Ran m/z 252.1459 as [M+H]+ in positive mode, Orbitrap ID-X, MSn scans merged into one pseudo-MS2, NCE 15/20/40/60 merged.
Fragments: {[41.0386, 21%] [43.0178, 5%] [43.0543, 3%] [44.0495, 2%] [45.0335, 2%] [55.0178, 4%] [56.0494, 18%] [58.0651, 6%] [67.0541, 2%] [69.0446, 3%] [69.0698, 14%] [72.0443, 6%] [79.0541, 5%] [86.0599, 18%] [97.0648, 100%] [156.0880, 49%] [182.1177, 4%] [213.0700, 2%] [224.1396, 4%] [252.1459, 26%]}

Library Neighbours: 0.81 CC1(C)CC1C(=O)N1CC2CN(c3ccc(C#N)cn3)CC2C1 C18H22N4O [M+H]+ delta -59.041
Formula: C11H17N5O2
Smiles: O1CCN(C(=O)C2CC2(C)C)CC1c1nn[nH]n1
Name: 4-[(1S)-2,2-dimethylcyclopropanecarbonyl]-2-(1H-1,2,3,4-tetrazol-5-yl)morpholine
